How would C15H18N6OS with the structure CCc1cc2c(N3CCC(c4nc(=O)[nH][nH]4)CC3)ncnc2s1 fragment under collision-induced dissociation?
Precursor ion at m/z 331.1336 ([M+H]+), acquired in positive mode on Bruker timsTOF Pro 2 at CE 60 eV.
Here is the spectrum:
137.019 323
138.038 94
148.010 284
150.025 350
152.083 80
163.033 999
164.036 528
177.038 259
178.057 90
179.056 141
180.060 249
190.044 163
191.054 97
192.060 719
204.060 190
206.076 185
218.076 84
244.091 92
273.117 97
